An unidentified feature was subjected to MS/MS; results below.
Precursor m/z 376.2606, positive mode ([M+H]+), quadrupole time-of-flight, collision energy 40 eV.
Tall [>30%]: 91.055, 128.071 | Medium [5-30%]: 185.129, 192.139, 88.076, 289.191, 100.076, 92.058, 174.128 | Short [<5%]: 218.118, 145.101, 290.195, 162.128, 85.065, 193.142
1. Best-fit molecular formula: C21H33N3O3
2. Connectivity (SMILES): c1cccc(COCC2CCN(C(=O)NCC(C)(C)N3CCOCC3)C2)c1
